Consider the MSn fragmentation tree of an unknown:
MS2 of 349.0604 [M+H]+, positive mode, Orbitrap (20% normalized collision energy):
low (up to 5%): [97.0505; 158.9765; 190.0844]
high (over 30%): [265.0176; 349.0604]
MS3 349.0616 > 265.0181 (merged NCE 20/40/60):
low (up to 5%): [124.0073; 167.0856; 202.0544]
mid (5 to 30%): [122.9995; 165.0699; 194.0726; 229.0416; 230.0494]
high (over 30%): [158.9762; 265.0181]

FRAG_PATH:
C16H15Cl2N4O+ -(C2H4N4)-> C14H11Cl2O+
1. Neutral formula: C16H14Cl2N4O
2. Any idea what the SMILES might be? Clc1cccc(Cl)c1COc1cccc(CNc2ncn[nH]2)c1
